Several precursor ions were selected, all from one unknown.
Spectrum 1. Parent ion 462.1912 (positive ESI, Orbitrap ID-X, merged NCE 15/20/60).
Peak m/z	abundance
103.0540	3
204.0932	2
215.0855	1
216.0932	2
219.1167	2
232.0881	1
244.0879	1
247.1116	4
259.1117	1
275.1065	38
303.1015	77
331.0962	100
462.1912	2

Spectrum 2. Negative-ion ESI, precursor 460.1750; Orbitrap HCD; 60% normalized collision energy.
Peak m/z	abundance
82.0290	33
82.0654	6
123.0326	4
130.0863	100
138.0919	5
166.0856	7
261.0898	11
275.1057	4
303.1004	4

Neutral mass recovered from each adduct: 461.1839 from 462.1912 as [M+H]+, 461.1823 from 460.1750 as [M-H]-.
{"formula": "C27H27NO6", "fragments": "from the [M-H]- precursor, 261.0898 C18H13O2-; 138.0919 C8H12NO-; 130.0863 C6H12NO2-; 82.0654 C5H8N-; 82.0290 C4H4NO-", "class": "Benzofurans", "smiles": "Cc1oc2cc3oc(=O)c(CC(=O)NC(CC(C)C)C(=O)O)c(C)c3cc2c1-c1ccccc1", "name": "EiM07-29288"}
